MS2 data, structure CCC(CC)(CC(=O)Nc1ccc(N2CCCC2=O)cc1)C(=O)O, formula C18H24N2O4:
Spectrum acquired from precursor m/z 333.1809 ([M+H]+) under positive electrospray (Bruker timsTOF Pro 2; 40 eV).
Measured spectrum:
strong (>30%): 175.087
medium (5-30%): 177.103 203.082
weak (<5%): 132.081 245.165 287.177
Ion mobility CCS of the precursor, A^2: 185.7
